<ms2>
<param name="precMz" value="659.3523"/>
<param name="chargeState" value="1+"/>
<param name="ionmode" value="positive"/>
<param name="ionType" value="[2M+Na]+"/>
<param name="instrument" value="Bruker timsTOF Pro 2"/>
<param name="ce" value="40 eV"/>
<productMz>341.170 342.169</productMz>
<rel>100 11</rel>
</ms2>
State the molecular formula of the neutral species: C15H22N6O2
